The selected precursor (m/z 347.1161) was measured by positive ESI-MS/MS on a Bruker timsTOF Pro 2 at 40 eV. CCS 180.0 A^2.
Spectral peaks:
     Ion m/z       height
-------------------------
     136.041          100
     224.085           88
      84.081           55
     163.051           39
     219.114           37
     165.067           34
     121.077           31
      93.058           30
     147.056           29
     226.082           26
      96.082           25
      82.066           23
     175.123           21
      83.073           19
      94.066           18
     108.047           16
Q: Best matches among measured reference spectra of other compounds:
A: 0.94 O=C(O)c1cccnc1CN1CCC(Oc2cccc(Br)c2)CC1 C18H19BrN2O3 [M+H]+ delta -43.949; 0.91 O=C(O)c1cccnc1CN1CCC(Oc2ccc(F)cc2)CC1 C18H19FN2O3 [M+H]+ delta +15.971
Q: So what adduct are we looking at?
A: [M+H]+
Q: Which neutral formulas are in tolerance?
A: C18H19ClN2O3 (+1.2 ppm), C13H22ClF3N2OS (-1.5 ppm), C14H12F2N8O (-4.0 ppm), C12H17F2N6O2P (-8.8 ppm); 90 CHNOPSFCl formulas within 10 ppm
Q: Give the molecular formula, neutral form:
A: C18H19ClN2O3
Q: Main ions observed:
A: 224.085 C12H15ClNO+, 175.123 C11H15N2+, 147.056 C8H7N2O+, 136.041 C7H6NO2+, 96.082 C6H10N+, 93.058 C6H7N+, 84.081 C5H10N+, 82.066 C5H8N+
Q: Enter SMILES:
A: O=C(O)c1cccnc1CN1CCC(Oc2ccccc2Cl)CC1
Q: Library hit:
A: 2-{[4-(2-chlorophenoxy)piperidin-1-yl]methyl}pyridine-3-carboxylic acid
